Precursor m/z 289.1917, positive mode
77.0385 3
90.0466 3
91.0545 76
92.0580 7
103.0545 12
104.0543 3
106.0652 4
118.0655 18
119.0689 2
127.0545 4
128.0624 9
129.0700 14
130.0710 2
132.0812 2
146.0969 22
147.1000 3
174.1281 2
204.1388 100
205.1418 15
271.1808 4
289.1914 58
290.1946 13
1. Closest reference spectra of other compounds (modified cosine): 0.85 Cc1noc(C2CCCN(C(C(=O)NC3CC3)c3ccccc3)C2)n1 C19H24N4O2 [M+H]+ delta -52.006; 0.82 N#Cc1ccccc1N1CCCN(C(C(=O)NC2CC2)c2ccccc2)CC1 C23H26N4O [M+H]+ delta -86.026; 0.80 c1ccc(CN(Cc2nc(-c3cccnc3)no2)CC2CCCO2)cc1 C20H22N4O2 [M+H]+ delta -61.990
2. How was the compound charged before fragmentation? [M+H]+
3. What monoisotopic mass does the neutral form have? 288.1838
4. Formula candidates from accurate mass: C14H25FN2O3 (-1.7 ppm), C17H24N2O2 (+2.2 ppm), C15H29O3P (-3.5 ppm), C12H24F4N2O (+6.8 ppm); 10 CHNOPSFCl formulas within 10 ppm
5. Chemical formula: C17H24N2O2
6. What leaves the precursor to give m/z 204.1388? C4H7NO
7. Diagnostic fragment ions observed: 91.0545 = benzyl/tropylium, 77.0385 = phenyl
8. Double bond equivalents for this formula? 7
9. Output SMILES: C1(O)(C(C)C)CN(C(C(=O)NC2CC2)c2ccccc2)C1
10. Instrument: Bruker timsTOF Pro 2
11. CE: stepped 20/40/60 eV
12. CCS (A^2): 171.6
